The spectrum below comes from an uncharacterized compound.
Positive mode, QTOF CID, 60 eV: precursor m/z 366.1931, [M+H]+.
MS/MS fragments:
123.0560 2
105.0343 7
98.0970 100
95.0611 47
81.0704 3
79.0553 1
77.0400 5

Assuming [M+H]+, what neutral mass results? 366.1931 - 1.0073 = 365.1858 Da.
Formula: C20H23N5O2, +1.8 ppm, RDBE 12 (one of 41 candidates at 10 ppm).
Taking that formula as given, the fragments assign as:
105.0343 C7H5O+, loss of C13H19N5O
98.0970 C6H12N+, loss of C14H12N4O2
95.0611 C5H7N2+, loss of C15H17N3O2
77.0400 C6H5+, loss of C14H19N5O2; phenyl
Verdict: Cn1cc(CC(=O)N2CCCCCC2c2noc(-c3ccccc3)n2)cn1 (formula C20H23N5O2).
